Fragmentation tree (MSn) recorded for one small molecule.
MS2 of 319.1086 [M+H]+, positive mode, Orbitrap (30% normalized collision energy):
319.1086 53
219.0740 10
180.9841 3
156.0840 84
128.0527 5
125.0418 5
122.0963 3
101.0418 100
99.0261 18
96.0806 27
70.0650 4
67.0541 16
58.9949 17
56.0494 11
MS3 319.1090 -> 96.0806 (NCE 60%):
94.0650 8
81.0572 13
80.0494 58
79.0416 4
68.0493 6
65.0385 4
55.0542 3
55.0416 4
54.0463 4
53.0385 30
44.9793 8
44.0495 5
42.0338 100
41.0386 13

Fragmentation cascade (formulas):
C14H18F3N2OS+ -(C8H8F3NOS)-> C6H10N+
{"formula": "C14H17F3N2OS", "smiles": "FC(F)(F)c1cc(OC2CN(C3CCSCC3)C2)ccn1"}
